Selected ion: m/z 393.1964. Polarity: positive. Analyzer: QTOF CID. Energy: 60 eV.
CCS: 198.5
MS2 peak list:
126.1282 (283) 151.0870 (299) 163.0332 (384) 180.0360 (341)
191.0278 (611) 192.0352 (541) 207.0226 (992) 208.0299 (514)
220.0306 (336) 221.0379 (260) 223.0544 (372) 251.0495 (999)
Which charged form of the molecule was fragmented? [M+H]+. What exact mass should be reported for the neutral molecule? 392.1882. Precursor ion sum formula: C19H29N4O3S+. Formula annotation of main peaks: 208.0299 C9H8N2O2S+; 192.0352 C9H8N2OS+; 191.0278 C9H7N2OS+; 180.0360 C8H8N2OS+; 163.0332 C8H7N2S+. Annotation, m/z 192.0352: C9H8N2OS+. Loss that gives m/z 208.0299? C10H21N2O. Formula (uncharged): C19H28N4O3S. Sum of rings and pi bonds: 8. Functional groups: amide; methoxy; tertiary amine; piperidine; thiophene; pyrimidine. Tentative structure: O=C(NCCC1CCN(C)CC1)c1sc2nc(COC)nc(OC)c2c1C. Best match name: 4-methoxy-2-(methoxymethyl)-5-methyl-N-[2-(1-methylpiperidin-4-yl)ethyl]thieno[2,3-d]pyrimidine-6-carboxamide.
